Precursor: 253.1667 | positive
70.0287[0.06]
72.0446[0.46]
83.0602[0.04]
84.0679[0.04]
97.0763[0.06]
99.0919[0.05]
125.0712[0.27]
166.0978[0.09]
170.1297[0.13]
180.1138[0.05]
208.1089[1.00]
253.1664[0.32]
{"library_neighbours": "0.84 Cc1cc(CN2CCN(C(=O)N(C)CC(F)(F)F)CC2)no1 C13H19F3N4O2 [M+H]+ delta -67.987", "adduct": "[M+H]+", "neutral_mass": "252.1586", "formula": "C12H20N4O2", "neutral_losses": "C2H7N (dimethylamine or ethylamine) to 208.1089", "smiles": "Cc1cc(CN2CCN(C(=O)N(C)C)CC2)no1", "instrument": "Bruker timsTOF Pro 2", "collision_energy": "20/40/60 eV combined", "ccs": "157.1"}
